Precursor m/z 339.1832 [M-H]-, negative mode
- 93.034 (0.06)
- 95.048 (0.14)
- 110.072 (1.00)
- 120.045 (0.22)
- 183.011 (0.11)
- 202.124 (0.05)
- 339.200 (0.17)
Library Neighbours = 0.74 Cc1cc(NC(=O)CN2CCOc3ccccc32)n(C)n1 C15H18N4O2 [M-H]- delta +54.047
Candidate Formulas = C16H33FO2S2 (-0.4 ppm), C19H24N4O2 (+1.6 ppm), C9H25FN10OS (-3.8 ppm), C18H29ClN2O2 (-3.8 ppm), C15H32O6S (-4.4 ppm); 18 CHNOPSFCl formulas within 5 ppm
Formula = C19H24N4O2
Fragments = 202.124 C13H16NO-, 120.045 C7H6NO-, 110.072 C5H8N3-, 95.048 C4H5N3-, 93.034 C6H5O-
Smiles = Cc1cc(NC(=O)NC2CC3(CCCC3)Oc3ccccc32)n(C)n1
Instrument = Orbitrap ID-X
Collision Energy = NCE 45
